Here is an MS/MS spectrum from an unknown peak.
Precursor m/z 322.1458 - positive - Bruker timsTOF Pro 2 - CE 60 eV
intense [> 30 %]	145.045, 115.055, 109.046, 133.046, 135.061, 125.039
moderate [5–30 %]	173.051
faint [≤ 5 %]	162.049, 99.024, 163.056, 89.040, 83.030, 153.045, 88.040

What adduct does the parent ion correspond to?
[M+H]+
Predicted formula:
C17H20FNO4
Annotated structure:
c1c(F)cccc1C1CC1C(=O)N(CC(=O)O)C1CCOCC1
